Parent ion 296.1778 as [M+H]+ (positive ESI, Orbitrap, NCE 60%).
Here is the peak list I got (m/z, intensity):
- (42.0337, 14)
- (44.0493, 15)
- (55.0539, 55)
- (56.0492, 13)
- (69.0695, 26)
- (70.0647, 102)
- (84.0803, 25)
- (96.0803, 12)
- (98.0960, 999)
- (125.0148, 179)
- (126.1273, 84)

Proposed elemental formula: C17H26ClNO. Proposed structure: Clc1ccc(CCCOCCCN2CCCCC2)cc1. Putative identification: Pitolisant.
